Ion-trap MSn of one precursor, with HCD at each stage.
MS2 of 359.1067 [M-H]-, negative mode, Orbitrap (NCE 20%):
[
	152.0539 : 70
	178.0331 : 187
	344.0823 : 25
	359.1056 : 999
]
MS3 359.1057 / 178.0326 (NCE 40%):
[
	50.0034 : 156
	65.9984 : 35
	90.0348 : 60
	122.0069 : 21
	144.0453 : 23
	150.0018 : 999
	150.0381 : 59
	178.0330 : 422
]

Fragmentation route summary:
C18H19N2O4S-, minus C9H11NO3 gives C9H8NOS-
formula	C18H20N2O4S
smiles	COc1ccc(C(=O)Nc2sc3c(c2C(N)=O)CCCC3)cc1OC
